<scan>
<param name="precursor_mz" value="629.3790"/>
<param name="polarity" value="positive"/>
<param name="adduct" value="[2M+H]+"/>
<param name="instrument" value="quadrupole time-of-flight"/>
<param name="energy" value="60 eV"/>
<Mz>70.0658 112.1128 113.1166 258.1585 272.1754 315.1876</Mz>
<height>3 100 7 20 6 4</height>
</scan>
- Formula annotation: C16H22N6O
- Assign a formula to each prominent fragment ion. 112.1128 C7H14N+, 70.0658 C4H8N+
- Propose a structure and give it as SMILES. CC1CCN(CC(=O)Nc2cccc(-c3nnnn3C)c2)CC1
- Give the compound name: N-[3-(1-methyl-1H-1,2,3,4-tetrazol-5-yl)phenyl]-2-(4-methylpiperidin-1-yl)acetamide
